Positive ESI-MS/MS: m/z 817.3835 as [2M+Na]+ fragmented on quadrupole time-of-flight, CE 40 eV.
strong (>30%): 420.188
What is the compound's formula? C20H26F3N3O2
